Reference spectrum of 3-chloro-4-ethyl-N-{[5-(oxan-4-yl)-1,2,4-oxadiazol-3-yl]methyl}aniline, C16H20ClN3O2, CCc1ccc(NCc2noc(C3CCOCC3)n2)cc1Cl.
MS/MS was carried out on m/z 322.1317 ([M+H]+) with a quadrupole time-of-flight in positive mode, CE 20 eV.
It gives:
strong: m/z 168.058 / 286.156 / 287.163 / 293.093
medium: m/z 174.104 / 210.080 / 322.132
weak: m/z 193.054
